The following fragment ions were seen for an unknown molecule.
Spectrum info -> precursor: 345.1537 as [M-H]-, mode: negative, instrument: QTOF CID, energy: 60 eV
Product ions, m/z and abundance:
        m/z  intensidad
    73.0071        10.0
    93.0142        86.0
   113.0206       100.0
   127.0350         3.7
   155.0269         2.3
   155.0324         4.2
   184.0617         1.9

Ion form [M-H]-; neutral M computed as 345.1537 + 1.0073 = 346.1610.
Mass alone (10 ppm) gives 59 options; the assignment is C18H20F2N4O, error +1.3 ppm, RDBE 10.
Proposed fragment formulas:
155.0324 C8H5F2O-, loss of C10H14N4
127.0350 C7H5F2-, loss of C11H14N4O
113.0206 C6H3F2-, loss of C12H16N4O
93.0142 C6H2F-, loss of C12H17FN4O
73.0071 C6H-, loss of C12H18F2N4O
Substructure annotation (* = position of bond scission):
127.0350 *Cc1cc(F)cc(F)c1
113.0206 *c1cc(F)cc(F)c1
Pretty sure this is N-[(3,5-difluorophenyl)methyl]-2-{2-ethyl-5H,6H,7H,8H-pyrido[3,4-d]pyrimidin-7-yl}acetamide, C18H20F2N4O, SMILES C1c2nc(CC)ncc2CCN1CC(=O)NCc1cc(F)cc(F)c1.
